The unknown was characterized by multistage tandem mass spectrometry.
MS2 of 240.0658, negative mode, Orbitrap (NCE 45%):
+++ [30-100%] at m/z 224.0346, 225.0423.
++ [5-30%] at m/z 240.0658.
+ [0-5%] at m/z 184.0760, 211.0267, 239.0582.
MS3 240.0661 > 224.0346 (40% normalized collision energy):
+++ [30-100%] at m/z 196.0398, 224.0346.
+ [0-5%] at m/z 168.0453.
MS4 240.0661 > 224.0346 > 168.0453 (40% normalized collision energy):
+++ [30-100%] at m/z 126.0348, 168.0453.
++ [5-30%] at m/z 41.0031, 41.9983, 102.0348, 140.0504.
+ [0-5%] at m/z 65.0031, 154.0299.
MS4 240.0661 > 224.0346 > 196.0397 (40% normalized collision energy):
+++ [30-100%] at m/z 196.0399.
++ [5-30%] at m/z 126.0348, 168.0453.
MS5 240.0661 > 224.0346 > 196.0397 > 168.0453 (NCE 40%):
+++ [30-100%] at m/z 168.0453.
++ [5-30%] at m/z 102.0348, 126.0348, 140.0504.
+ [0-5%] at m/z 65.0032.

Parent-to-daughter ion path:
C14H10NO3- -(CH4)-> C13H6NO3- -(C2O2)-> C11H6NO-
C14H10NO3- -(CH4)-> C13H6NO3- -(CO)-> C12H6NO2- -(CO)-> C11H6NO-
- State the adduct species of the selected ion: [M-H]-
- Which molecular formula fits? C14H11NO3
- Please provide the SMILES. N1C(=O)C(C)(C)C2=C1c1ccccc1C(=O)C2=O
